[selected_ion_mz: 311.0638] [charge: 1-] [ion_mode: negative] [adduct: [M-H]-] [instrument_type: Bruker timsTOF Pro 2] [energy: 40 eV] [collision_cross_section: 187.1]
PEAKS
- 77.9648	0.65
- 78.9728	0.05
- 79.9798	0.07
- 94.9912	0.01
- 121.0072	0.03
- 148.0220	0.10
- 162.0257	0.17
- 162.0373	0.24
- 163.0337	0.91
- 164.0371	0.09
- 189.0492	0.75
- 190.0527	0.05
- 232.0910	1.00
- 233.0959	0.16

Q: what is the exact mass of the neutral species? 312.0715. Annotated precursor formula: C12H15N4O2S2-. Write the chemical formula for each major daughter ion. 232.0910 C12H14N3S-, 189.0492 C10H9N2S-, 163.0337 C8H7N2S-, 162.0373 C9H8NS-, 162.0257 C8H6N2S-, 148.0220 C8H6NS-, 79.9798 H2NO2S-, 77.9648 NO2S-. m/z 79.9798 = H2NO2S-. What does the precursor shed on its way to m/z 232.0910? HNO2S. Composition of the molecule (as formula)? C12H16N4O2S2. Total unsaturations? 7. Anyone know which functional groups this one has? sulfonamide; benzene ring; piperazine; thiazole. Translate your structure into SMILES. Cc1cccc2sc(N3CCN(S(N)(=O)=O)CC3)nc12.
